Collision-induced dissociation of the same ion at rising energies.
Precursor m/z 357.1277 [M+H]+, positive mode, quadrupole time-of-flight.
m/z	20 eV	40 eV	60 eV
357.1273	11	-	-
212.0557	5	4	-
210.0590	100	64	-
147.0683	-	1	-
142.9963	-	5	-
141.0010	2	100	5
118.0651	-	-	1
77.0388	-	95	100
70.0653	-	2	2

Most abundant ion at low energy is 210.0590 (C10H12NO2S+); at high energy it is 77.0388 (C6H5+).
1. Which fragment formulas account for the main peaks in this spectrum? 210.0590 C10H12NO2S+; 141.0010 C6H5O2S+; 77.0388 C6H5+
2. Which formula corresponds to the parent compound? C19H20N2O3S
3. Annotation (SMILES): O=C(C1CCCN1S(=O)(=O)c1ccccc1)N1CCc2ccccc21
